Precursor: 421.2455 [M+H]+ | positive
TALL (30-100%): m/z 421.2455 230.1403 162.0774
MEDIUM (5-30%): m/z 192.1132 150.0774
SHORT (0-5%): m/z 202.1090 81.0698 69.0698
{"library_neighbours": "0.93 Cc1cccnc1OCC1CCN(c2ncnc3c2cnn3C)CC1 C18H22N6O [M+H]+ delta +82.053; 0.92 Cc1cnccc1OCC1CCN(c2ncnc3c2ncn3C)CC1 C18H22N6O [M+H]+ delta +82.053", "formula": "C22H28N8O", "rdbe": "13", "groups": "piperidine; imidazole; pyrimidine", "smiles": "c1(OCC2CCN(c3cc(C)nc4ncnn34)CC2)ccc2nc(C(C)(C)C)cn2n1", "instrument": "Orbitrap ID-X", "collision_energy": "stepped or merged NCE 20/45/60"}
